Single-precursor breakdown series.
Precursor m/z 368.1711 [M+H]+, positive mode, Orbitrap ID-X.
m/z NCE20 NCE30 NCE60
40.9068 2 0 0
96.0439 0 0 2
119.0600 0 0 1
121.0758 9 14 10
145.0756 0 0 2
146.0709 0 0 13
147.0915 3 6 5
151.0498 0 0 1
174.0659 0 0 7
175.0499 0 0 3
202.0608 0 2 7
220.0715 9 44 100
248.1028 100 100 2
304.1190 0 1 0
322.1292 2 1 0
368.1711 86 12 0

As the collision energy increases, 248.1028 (C12H14N3O3+) gives way to 220.0715 (C10H10N3O3+) as the dominant ion.
What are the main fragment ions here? 248.1028 C12H14N3O3+; 220.0715 C10H10N3O3+; 146.0709 C8H8N3+; 121.0758 C7H9N2+
Top-ranked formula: C19H21N5O3
What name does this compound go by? ETHYL 6-METHYL-4-[4-(PYRIDIN-2-YL)PIPERAZIN-1-YL]FURO[2,3-D]PYRIMIDINE-5-CARBOXYLATE
Annotation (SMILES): CCOC(=O)c1c(C)oc2ncnc(N3CCN(c4ccccn4)CC3)c12
